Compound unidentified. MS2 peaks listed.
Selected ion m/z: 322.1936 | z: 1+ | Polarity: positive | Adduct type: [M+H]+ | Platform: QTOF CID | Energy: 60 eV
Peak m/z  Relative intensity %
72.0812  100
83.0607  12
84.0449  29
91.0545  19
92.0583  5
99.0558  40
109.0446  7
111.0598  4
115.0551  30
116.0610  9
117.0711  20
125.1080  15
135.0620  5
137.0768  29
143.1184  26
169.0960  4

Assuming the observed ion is [M+H]+, M is 322.1936 - 1.0073 = 321.1863 Da.
Mass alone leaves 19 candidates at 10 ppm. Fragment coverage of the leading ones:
C17H24FN3O2 +3.3 ppm, 100%
C17H27N3OS -3.6 ppm, 86%
C20H23N3O +6.9 ppm, 82%
C10H21F2N9O +8.1 ppm, 91%
C17H24FN3O2 is favoured by the fragmentation data (+3.3 ppm; RDBE 7).
Fragments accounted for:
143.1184 C7H15N2O+, loss of C10H10FNO
137.0768 C9H10F+, loss of C8H15N3O2
125.1080 C7H13N2+, loss of C10H12FNO2
109.0446 C7H6F+, loss of C10H19N3O2; fluorobenzyl
99.0558 C4H7N2O+, loss of C13H18FNO
91.0545 C7H7+, loss of C10H18FN3O2; benzyl/tropylium
84.0449 C4H6NO+, loss of C13H19FN2O
83.0607 C4H7N2+, loss of C13H18FNO2
72.0812 C4H10N+, loss of C13H15FN2O2
The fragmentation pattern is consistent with C(Cc1ccc(F)cc1C)NC(=O)NC1CCN(C(C)C)C1=O, formula C17H24FN3O2.
This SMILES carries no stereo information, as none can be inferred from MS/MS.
